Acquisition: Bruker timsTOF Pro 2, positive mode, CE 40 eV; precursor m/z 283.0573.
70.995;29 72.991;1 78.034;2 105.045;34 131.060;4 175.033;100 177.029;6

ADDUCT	[M+H]+
NEUTRAL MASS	282.0497
CANDIDATE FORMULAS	C12H14N2O2S2 (+1.3 ppm), C6H12Cl2N8O (-3.9 ppm), C9H13ClF2N4S (-6.1 ppm), C20H7FO (+6.8 ppm), C11H11ClN4O3 (-6.9 ppm); 54 CHNOPSFCl formulas within 10 ppm
FORMULA	C12H14N2O2S2
FRAGMENTS	177.029 C6H11NOS2+; 175.033 C9H7N2S+; 70.995 C3H3S+
SMILES	c1cccc(-c2nc(CSCC(O)CO)cs2)n1
